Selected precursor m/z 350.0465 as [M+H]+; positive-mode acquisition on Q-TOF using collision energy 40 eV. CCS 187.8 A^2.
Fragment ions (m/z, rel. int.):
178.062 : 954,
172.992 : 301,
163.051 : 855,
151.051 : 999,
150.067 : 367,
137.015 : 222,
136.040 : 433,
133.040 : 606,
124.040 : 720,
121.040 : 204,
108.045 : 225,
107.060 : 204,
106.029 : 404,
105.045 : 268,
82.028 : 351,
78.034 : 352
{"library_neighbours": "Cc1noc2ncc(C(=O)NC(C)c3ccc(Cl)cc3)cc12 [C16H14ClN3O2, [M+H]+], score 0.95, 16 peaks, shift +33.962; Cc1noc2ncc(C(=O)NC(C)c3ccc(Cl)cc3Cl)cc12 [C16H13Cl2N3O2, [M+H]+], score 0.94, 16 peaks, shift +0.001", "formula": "C16H13Cl2N3O2", "fragments": "178.062 C8H8N3O2+, 172.992 C8H7Cl2+, 163.051 C8H7N2O2+, 150.067 C7H8N3O+, 137.015 C8H6Cl+, 133.040 C7H5N2O+, 107.060 C6H7N2+, 105.045 C6H5N2+", "rdbe": "11", "groups": "amide, benzene ring, pyridine, aryl chloride", "smiles": "Cc1noc2ncc(C(=O)NC(C)c3ccc(Cl)c(Cl)c3)cc12", "name": "N-[1-(3,4-dichlorophenyl)ethyl]-3-methyl-[1,2]oxazolo[5,4-b]pyridine-5-carboxamide"}
